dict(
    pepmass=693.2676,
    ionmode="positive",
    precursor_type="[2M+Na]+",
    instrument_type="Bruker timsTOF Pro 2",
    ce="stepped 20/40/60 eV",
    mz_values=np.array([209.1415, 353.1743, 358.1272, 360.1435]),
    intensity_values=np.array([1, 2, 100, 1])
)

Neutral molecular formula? C18H17N5O2
Q: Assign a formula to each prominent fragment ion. 358.1272 C18H17N5NaO2+
Candidate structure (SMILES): CNC(=O)c1ccc(C)c(NC(=O)c2ccc(-c3ncn[nH]3)cc2)c1
Record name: N,4-dimethyl-3-[4-(1H-1,2,4-triazol-5-yl)benzamido]benzamide
